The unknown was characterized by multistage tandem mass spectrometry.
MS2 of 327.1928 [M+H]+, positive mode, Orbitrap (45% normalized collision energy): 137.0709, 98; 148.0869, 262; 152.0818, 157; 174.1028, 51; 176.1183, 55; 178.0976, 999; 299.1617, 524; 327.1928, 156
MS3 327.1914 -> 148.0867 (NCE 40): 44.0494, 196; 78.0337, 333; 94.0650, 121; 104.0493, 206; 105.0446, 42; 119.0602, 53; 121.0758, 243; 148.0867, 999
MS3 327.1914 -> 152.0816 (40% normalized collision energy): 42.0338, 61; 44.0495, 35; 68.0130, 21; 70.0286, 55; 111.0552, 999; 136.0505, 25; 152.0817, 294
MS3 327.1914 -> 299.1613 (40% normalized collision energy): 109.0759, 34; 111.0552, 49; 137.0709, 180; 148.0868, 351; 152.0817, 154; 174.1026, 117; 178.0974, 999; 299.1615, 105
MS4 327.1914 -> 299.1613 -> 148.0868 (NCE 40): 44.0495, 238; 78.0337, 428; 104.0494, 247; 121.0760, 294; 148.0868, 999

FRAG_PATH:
C17H23N6O+ -(C9H13N3O)-> C8H10N3+
C17H23N6O+ -(C10H13N3)-> C7H10N3O+
C17H23N6O+ -(C2H4)-> C15H19N6O+ -(C7H9N3O)-> C8H10N3+
{"formula": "C17H22N6O", "smiles": "C1(c2cc(N3CCN(c4cc(OC)ncn4)CC3)ncn2)CCC1"}
